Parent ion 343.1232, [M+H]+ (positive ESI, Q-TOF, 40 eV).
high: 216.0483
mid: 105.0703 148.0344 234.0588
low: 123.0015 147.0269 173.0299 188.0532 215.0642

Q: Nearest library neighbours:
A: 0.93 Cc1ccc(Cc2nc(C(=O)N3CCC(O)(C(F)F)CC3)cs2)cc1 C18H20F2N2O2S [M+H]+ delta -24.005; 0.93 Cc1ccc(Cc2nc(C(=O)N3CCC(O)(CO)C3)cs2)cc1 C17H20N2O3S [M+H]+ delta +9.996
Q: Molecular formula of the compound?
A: C17H18N4O2S
Q: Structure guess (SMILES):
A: Cc1ccc(Cc2nc(C(=O)NC(C)(C)c3ncon3)cs2)cc1
